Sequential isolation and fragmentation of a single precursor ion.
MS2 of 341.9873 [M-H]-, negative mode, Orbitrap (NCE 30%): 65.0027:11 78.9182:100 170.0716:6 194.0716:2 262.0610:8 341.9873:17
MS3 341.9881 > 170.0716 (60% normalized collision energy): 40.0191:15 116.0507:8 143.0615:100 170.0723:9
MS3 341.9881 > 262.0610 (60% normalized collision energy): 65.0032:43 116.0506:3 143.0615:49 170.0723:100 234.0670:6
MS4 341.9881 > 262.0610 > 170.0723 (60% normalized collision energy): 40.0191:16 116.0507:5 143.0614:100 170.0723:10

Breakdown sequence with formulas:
C15H9BrN3O2- -(C5HBrO2)-> C10H8N3-
C15H9BrN3O2- -(BrH)-> C15H8N3O2- -(C5O2)-> C10H8N3-
- Determine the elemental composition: C15H10BrN3O2
- SMILES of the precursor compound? O=C(Nc1cnc(-c2ccccc2)nc1)c1ccc(Br)o1
